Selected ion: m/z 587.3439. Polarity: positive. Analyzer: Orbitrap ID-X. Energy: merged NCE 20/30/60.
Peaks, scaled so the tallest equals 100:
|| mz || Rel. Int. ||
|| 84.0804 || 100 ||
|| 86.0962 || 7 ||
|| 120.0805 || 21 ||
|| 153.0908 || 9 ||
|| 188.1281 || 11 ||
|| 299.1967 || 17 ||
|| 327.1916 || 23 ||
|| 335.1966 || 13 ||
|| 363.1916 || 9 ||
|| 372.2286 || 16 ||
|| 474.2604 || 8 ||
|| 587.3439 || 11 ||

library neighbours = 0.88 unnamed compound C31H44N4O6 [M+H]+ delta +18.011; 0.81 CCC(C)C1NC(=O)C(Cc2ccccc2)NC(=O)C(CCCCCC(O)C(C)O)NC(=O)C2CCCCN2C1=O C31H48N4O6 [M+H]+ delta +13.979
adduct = [M+H]+
formula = C31H46N4O7
fragments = 474.2604 C25H36N3O6+; 120.0805 C8H10N+; 84.0804 C5H10N+
rdbe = 11
class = Organic acids and derivatives > Carboxylic acids and derivatives > Amino acids, peptides, and analogues
smiles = CCC(C)C1NC(=O)C(Cc2ccccc2)NC(=O)C(CCCCCC(=O)C(O)CO)NC(=O)C2CCCCN2C1=O
